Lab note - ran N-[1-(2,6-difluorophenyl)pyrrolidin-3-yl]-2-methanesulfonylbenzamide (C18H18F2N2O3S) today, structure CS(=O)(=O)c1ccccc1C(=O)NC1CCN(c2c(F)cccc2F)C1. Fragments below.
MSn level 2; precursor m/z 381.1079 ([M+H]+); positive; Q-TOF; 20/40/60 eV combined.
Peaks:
104.0263:2 120.0226:2 140.0317:6 142.0473:7 151.9935:4 182.0785:12 183.0121:100 381.1097:85
Collision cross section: 178.8
